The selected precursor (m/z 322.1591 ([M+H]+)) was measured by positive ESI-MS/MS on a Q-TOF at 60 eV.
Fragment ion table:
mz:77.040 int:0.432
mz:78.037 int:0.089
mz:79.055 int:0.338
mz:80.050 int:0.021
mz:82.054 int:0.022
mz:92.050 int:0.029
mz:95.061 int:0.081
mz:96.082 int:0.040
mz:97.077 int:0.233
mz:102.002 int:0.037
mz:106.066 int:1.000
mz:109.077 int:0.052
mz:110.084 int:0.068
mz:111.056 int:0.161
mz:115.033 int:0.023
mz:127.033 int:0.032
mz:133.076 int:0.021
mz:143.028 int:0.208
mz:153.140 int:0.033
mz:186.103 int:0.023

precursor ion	C16H24N3O2S+
fragments	143.028 C5H7N2OS+; 106.066 C7H8N+; 97.077 C5H9N2+; 95.061 C5H7N2+; 77.040 C6H5+
formula	C16H23N3O2S
name	2-{[(1-butyl-4,5-dimethyl-1H-imidazol-2-yl)sulfonyl]methyl}-3-methylpyridine
smiles	O=S(=O)(Cc1ncccc1C)c1nc(C)c(C)n1CCCC
